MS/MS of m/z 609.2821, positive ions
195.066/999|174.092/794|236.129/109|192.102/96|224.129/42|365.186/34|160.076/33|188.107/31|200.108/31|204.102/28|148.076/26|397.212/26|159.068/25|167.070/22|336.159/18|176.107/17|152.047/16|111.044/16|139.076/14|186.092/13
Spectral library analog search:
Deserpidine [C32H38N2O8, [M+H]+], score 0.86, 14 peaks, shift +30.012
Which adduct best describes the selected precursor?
[M+H]+
Possible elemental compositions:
C27H41F5N6S2 (-1.0 ppm), C33H40N2O9 (+2.4 ppm), C34H39ClF2N4O2 (+3.1 ppm), C25H38F5N8O2P (-4.5 ppm); 274 CHNOPSFCl formulas within 5 ppm
What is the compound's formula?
C33H40N2O9
For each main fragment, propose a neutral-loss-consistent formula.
236.129 C13H18NO3+; 195.066 C10H11O4+; 174.092 C11H12NO+
DBE:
15
Functional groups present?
ester; methoxy; tertiary amine; benzene ring; indole; piperidine
Compound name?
reserpine
Structure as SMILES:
COC(=O)C1C2CC3c4[nH]c5cc(OC)ccc5c4CCN3CC2CC(OC(=O)c2cc(OC)c(OC)c(OC)c2)C1OC
Predominant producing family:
Apocynaceae
Which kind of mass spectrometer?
Orbitrap ID-X
CE:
45% (normalized)
